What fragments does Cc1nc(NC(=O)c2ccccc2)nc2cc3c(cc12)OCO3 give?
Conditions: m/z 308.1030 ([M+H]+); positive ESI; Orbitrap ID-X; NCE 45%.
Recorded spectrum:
77.0385:5 95.0490:5 105.0333:100 187.0503:10 205.0609:70 290.0930:10 308.1034:9
